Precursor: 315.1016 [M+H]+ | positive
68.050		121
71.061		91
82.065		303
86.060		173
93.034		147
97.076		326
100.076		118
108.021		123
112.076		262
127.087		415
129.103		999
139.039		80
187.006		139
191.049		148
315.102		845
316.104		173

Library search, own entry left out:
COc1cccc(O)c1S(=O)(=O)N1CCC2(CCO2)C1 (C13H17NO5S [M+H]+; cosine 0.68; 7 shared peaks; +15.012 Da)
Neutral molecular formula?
C13H18N2O5S
From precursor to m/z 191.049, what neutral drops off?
C7H8O2
Structure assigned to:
3-methoxy-2-({3-[(oxetan-3-yl)amino]azetidin-1-yl}sulfonyl)phenol
Structure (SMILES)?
COc1cccc(O)c1S(=O)(=O)N1CC(NC2COC2)C1
Which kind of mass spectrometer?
Bruker timsTOF Pro 2
Which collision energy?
20/40/60 eV combined
CCS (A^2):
169.3
